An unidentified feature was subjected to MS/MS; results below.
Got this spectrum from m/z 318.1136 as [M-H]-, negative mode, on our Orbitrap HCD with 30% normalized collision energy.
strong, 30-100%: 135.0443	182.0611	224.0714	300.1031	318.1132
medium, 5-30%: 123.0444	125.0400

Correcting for [M-H]-, the parent compound comes out at 318.1136 + 1.0073 = 319.1209 Da.
Exam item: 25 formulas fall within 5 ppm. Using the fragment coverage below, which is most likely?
C11H19FN5O3P -0.2 ppm, 100%
C12H19ClFN5O2 -0.8 ppm, 100%
C10H15F2N7O3 +1.4 ppm, 74%
C13H23ClN3O2P -2.4 ppm, 91%
C17H18FNO4 -3.5 ppm, 100%
Result: C17H18FNO4 (-3.5 ppm, RDBE 9). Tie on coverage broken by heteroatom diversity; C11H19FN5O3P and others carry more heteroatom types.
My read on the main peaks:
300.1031 C17H15FNO3-, loss of water (H2O)
224.0714 C14H10NO2-, loss of C3H7FO2
135.0443 C8H7O2-, loss of C9H10FNO2
123.0444 C7H7O2-, loss of C10H10FNO2
Substructures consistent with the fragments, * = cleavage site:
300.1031 *C1(CNC(=O)c2ccc(OC)c(F)c2)CCCc2occc21
135.0443 *C1(O)CCCc2occc21
The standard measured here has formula C17H18FNO4 and structure COc1ccc(C(=O)NCC2(O)CCCc3occc32)cc1F.
